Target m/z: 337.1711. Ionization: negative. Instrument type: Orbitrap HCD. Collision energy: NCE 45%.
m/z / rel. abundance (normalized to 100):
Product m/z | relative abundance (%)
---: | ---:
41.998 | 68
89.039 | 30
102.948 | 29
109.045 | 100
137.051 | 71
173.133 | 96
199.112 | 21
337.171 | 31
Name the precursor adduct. [M-H]-. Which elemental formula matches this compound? C21H23FN2O. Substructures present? amide; benzene ring; aryl fluoride. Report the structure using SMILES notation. c1(C2CC2C(=O)NN=Cc2cccc(F)c2)ccc(C(C)(C)C)cc1.
